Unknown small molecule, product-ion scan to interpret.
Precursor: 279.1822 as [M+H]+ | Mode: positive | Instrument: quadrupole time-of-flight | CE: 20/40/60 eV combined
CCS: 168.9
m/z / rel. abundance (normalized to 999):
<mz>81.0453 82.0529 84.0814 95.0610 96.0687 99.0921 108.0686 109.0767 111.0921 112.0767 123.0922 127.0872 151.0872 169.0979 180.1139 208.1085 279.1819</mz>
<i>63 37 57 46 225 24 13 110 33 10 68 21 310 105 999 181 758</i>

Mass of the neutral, [M+H]+ basis: 279.1822 - 1.0073 = 278.1749 Da
Note: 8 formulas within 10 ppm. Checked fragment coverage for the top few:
C11H23FN4O3 -1.8 ppm, 17%
C14H22N4O2 +2.3 ppm, 100%
C9H23ClN8 +5.4 ppm, 81%
C14H22N4O2 explains the most fragment signal, so it is taken as the formula (+2.3 ppm, 6 rings plus double bonds).
Fragment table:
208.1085 C10H14N3O2+, loss of pyrrolidine (C4H9N)
180.1139 C9H14N3O+, loss of C5H9NO
169.0979 C8H13N2O2+, loss of C6H10N2
151.0872 C8H11N2O+, loss of C6H12N2O
123.0922 C7H11N2+, loss of C7H12N2O2
109.0767 C6H9N2+, loss of C8H14N2O2
96.0687 C5H8N2+, loss of C9H15N2O2
Fragment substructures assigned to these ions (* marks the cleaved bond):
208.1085 *C(=O)CNC(=O)Cn1ccnc1CCC
180.1139 *CNC(=O)Cn1ccnc1CCC
169.0979 *CC(=O)NCC(=O)N1CCCC1
151.0872 *C(=O)Cn1ccnc1CCC
What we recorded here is N-[2-oxo-2-(pyrrolidin-1-yl)ethyl]-2-(2-propyl-1H-imidazol-1-yl)acetamide, with formula C14H22N4O2 and SMILES CCCc1nccn1CC(=O)NCC(=O)N1CCCC1.
